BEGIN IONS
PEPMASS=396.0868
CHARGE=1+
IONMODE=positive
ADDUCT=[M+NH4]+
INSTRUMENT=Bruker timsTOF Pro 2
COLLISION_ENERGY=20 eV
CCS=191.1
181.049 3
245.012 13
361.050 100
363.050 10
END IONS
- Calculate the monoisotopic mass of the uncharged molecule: 378.0522
- Which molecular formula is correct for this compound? C16H14N2O7S
- Fragment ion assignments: 361.050 C16H13N2O6S+, 245.012 C9H9O6S+
- What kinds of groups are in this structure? carboxylic acid; phenol; methoxy; aniline nitrogen; nitrile; sulfonamide; benzene ring
- Structure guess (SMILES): COc1cc(S(=O)(=O)Nc2cc(C#N)ccc2O)cc(C(=O)O)c1OC
